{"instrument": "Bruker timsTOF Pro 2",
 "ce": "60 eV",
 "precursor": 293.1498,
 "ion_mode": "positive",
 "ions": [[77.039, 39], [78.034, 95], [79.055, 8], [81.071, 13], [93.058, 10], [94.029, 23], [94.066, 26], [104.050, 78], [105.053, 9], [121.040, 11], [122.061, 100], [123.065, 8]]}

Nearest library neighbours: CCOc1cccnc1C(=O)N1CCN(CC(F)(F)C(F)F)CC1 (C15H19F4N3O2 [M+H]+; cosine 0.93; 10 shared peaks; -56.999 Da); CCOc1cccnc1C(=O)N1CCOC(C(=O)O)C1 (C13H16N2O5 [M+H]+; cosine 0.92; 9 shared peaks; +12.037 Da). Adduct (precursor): [M+H]+. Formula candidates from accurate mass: C15H20N2O4 (+0.7 ppm), C13H22F2N2OS (+1.5 ppm), C16H16N6 (-3.8 ppm), C14H25ClO4 (-5.5 ppm), C15H20F4O (-8.6 ppm); 23 CHNOPSFCl formulas within 10 ppm. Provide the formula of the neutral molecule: C15H20N2O4. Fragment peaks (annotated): 122.061 C7H8NO+; 104.050 C7H6N+; 94.066 C6H8N+; 78.034 C5H4N+; 77.039 C6H5+. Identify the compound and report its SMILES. CCOc1cccnc1C(=O)NC1CCC(C(=O)O)CC1.
